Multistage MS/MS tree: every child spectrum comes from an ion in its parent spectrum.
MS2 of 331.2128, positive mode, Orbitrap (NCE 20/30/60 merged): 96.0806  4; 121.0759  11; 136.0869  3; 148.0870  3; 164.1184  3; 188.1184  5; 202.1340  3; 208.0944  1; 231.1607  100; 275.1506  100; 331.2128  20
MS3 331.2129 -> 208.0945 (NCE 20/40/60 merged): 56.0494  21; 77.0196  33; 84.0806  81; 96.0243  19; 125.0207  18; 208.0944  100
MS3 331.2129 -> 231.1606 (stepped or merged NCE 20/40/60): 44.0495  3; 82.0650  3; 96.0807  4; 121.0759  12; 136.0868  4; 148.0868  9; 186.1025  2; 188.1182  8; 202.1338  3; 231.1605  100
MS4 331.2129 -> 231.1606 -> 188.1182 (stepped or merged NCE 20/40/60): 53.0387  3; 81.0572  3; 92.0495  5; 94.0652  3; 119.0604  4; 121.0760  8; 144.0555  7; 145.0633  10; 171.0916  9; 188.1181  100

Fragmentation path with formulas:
C18H27N4O2+ -(C5H8O2)-> C13H19N4+ -(C2H5N)-> C11H14N3+
{"adduct": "[M+H]+", "formula": "C18H26N4O2", "smiles": "CC(C)(C)OC(=O)N1CC2CN(c3cc4c(nn3)CCC4)CC2C1"}
